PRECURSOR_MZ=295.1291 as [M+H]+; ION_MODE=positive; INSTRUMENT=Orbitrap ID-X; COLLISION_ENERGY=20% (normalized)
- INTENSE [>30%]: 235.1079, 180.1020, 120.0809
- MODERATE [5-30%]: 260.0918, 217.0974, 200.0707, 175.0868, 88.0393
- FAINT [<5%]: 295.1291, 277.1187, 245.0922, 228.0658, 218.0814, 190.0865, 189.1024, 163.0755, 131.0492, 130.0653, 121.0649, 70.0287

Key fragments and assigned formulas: 235.1079 C12H15N2O3+; 200.0707 C12H10NO2+; 180.1020 C10H14NO2+; 175.0868 C10H11N2O+; 120.0809 C8H10N+. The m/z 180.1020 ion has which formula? C10H14NO2+. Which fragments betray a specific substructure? 120.0809 = phenylalanine immonium. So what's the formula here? C14H18N2O5. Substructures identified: carboxylic acid; ester; amide; methoxy; primary amine; benzene ring. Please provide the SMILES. COC(=O)C(Cc1ccccc1)NC(=O)C(N)CC(=O)O. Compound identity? aspartame.
